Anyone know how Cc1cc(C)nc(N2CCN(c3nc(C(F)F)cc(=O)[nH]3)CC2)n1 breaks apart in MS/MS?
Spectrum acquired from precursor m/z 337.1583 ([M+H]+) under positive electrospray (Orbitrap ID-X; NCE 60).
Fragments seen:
Ion m/z;Intensity
44.050;0.05
69.045;0.04
109.076;0.04
120.026;0.06
123.092;0.06
125.071;0.08
140.062;0.05
145.021;0.08
150.102;1.00
176.118;0.07
188.063;0.49
214.079;0.05
